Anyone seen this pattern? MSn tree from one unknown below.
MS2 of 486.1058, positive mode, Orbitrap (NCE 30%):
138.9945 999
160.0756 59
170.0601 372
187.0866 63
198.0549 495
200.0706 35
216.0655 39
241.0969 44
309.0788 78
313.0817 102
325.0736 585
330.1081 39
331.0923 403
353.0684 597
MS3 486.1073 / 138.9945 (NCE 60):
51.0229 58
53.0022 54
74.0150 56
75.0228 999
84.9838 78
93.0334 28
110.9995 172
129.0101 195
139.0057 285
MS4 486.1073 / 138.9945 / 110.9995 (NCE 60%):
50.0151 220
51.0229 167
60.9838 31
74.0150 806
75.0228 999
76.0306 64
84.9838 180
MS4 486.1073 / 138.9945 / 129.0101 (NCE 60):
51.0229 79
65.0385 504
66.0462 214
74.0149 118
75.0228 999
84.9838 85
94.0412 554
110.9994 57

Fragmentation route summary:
C23H21ClN3O7+, minus C16H17N3O6 gives C7H4ClO+, minus CO gives C6H4Cl+
- Selected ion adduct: [M+H]+
- MolecularFormula: C23H20ClN3O7
- Enter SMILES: O=C(O)CC(NC(=O)C(Cc1cc(=O)[nH]c2ccccc12)NC(=O)c1ccc(Cl)cc1)C(=O)O
